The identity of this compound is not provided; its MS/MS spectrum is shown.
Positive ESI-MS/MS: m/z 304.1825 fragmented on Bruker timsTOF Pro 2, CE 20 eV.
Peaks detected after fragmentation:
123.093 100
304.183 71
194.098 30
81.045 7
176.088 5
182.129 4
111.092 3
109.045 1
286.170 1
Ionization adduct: [M+H]+
Proposed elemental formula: C17H22FN3O
Groups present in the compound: alcohol; tertiary amine; benzene ring; pyrrolidine; imidazole; aryl fluoride
What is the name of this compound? 5-(4-fluorophenyl)-1-{[1-(propan-2-yl)-1H-imidazol-2-yl]methyl}pyrrolidin-3-ol
Inferred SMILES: c1(F)ccc(C2CC(O)CN2Cc2nccn2C(C)C)cc1
